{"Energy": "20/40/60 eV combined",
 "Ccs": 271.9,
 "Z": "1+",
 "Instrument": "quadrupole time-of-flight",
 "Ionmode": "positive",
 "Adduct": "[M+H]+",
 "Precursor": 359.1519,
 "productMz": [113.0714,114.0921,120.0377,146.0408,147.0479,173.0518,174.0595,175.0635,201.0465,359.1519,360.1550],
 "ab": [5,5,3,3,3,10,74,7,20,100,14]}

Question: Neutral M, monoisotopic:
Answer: 358.1441
Question: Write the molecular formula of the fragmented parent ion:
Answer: C18H20FN4O3+
Question: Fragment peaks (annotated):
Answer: 201.0465 C11H6FN2O+, 174.0595 C10H7FN2+, 173.0518 C10H6FN2+, 114.0921 C6H12NO+, 113.0714 C5H9N2O+
Question: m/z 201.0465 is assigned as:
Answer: C11H6FN2O+
Question: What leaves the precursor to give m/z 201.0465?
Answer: C7H14N2O2
Question: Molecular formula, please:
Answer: C18H19FN4O3
Question: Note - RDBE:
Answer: 11
Question: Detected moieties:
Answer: amide; methoxy; benzene ring; pyrrolidine; pyrimidine; aryl fluoride
Question: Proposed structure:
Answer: C(OC)C1(C(N)=O)CCCN1C(=O)c1ccc(-c2cncnc2)cc1F
